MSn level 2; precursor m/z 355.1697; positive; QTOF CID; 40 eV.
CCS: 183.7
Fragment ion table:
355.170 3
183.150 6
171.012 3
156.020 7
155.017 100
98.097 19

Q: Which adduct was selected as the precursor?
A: [M+H]+
Q: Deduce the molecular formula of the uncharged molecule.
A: C17H26N2O4S
Q: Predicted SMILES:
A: COc1ccc(S(=O)(=O)CC(C)C(=O)NCCC2CCNC2)cc1
Q: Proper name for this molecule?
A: 3-(4-methoxybenzenesulfonyl)-2-methyl-N-[2-(pyrrolidin-3-yl)ethyl]propanamide
